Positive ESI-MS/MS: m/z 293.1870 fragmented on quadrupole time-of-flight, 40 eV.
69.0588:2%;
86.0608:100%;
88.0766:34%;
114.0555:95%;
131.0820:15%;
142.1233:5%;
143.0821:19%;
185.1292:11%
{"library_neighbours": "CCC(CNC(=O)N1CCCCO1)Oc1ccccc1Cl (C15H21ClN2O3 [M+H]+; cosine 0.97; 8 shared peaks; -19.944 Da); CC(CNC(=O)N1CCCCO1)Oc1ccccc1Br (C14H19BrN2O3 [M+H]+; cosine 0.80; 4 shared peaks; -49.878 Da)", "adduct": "[M+H]+", "neutral_mass": "292.1787", "candidate_formulas": "C14H29O4P (-2.1 ppm), C15H29ClO3 (-2.7 ppm), C16H24N2O3 (+3.5 ppm), C14H26F2N2S (+4.3 ppm), C14H21FN6 (-5.0 ppm); 14 CHNOPSFCl formulas within 10 ppm", "formula": "C16H24N2O3", "smiles": "CCC(CNC(=O)N1CCCCO1)Oc1ccccc1C", "name": "N-[2-(2-methylphenoxy)butyl]-1,2-oxazinane-2-carboxamide"}
